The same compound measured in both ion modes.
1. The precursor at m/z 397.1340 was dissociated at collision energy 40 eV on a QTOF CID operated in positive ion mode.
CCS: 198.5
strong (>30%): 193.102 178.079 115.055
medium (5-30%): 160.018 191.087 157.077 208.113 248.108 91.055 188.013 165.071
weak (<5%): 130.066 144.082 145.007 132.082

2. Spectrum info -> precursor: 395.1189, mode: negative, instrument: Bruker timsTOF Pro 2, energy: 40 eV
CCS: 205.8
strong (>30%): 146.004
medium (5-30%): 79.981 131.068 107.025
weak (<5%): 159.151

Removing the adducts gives 396.1267 from 397.1340 as [M+H]+, 396.1262 from 395.1189 as [M-H]-.
formula	C20H20N4O3S
fragments	from the [M+H]+ precursor, 208.113 C15H14N+, 193.102 C15H13+, 191.087 C15H11+, 178.079 C14H10+, 115.055 C9H7+
name	1-{2-oxo-2-[(1R)-1-phenyl-1,2,3,4-tetrahydroisoquinolin-2-yl]ethyl}-1H-pyrazole-4-sulfonamide
smiles	c1(C2c3ccccc3CCN2C(=O)Cn2cc(S(N)(=O)=O)cn2)ccccc1
